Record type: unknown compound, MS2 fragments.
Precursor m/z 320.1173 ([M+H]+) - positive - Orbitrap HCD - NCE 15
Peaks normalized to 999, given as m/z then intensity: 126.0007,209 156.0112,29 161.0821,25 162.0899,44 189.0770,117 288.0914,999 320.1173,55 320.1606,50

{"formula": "C14H17N5O2S", "smiles": "c1(C(=O)N2CCN(c3cnccn3)CC2)scnc1COC"}
